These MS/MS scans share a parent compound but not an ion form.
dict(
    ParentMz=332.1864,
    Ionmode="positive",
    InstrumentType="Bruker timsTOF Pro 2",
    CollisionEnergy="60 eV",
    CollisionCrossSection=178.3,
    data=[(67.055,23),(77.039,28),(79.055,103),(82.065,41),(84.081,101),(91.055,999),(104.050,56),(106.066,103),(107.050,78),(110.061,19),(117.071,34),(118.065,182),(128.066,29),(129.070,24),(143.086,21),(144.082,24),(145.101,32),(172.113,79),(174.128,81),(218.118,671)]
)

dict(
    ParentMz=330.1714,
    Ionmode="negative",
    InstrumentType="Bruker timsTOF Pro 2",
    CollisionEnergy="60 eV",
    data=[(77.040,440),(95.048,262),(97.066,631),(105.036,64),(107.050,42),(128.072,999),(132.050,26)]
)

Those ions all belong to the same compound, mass 331.1791 from 332.1864 as [M+H]+, 331.1787 from 330.1714 as [M-H]-.
formula: C19H25NO4
fragments: from the [M+H]+ precursor, 218.118 C13H16NO2+; 118.065 C8H8N+; 106.066 C7H8N+; 91.055 C7H7+; 79.055 C6H7+
smiles: O=C(O)C1CCCN(C(=O)C(OC2CCCC2)c2ccccc2)C1
